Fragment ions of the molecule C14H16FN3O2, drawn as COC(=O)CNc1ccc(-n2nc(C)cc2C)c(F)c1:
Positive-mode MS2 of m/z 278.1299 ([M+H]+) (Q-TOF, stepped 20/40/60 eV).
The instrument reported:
135.048	35	C8H6FN+
136.055	55	C8H7FN+
137.053	98
148.056	100
149.062	113	C9H9O2+
150.067	65
163.067	147
164.074	138
177.082	105	C10H10FN2+
178.080	57
190.088	56
204.094	42	C11H11FN3+
205.101	54
218.109	100	C12H13FN3+
278.131	999	C14H17FN3O2+
